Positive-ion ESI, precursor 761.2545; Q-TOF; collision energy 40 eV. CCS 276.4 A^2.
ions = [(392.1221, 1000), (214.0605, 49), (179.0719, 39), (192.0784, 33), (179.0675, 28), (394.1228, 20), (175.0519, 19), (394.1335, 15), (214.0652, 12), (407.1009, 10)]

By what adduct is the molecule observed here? [2M+Na]+. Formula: C19H19N3O5. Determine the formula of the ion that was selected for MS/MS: C38H38N6NaO10+. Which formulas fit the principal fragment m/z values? 392.1221 C19H19N3NaO5+, 214.0605 C11H8N3O2+, 179.0719 C10H11O3+. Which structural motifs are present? carboxylic acid; amide; methoxy; benzene ring; imidazole. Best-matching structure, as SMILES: COc1ccc(C(CC(=O)O)NC(=O)Cn2c(=O)[nH]c3ccccc32)cc1.
